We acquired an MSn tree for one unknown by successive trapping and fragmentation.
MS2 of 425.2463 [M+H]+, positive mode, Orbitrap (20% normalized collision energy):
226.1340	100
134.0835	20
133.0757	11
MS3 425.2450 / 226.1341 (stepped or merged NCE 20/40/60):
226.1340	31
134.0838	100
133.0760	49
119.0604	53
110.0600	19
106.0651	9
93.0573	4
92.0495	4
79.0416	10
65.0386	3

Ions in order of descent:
C26H29N6+, minus C12H13N3 gives C14H16N3+
formula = C26H28N6
class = 2-pyridylmethylamines
smiles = C(c1ccccn1)N(CCN(Cc1ccccn1)Cc1ccccn1)Cc1ccccn1
name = TPEN
